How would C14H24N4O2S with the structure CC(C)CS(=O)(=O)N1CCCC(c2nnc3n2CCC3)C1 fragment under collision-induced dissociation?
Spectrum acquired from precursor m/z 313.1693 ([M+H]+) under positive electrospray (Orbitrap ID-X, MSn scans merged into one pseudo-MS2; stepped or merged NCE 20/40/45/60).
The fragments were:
above 30% of base peak at m/z 193.1447	164.1182	136.0868	110.0711.
5-30% at m/z 313.1693	191.1291	160.0868	126.0661	100.0504	68.0494	55.0290	54.0338.
